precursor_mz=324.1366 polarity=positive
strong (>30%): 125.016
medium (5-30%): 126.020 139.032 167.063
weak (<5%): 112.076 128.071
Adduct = [M+H]+
Neutral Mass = 323.1288
Formula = C17H22ClNO3
Groups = carboxylic acid, amide, benzene ring, piperidine, aryl chloride
Smiles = CC(C)(Cc1cccc(Cl)c1)C(=O)N1CCC(C(=O)O)CC1
Name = 1-[3-(3-chlorophenyl)-2,2-dimethylpropanoyl]piperidine-4-carboxylic acid
Instrument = Bruker timsTOF Pro 2
Collision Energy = 40 eV
Ccs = 172.8
